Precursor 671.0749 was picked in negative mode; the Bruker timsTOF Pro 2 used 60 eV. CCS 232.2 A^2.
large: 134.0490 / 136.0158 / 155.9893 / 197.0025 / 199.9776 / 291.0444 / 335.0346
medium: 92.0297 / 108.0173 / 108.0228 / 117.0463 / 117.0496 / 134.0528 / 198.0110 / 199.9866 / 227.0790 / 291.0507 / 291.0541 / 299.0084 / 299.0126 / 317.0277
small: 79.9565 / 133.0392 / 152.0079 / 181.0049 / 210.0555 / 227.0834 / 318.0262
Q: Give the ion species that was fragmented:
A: [2M-H]-
Q: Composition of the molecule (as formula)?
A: C14H12N2O6S
Q: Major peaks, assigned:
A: 335.0346 C14H11N2O6S-, 291.0444 C13H11N2O4S-, 197.0025 C7H5N2O3S-, 134.0490 C7H6N2O-, 117.0463 C7H5N2-
Q: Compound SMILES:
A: NC(=O)c1ccccc1NS(=O)(=O)c1ccc(O)c(C(=O)O)c1
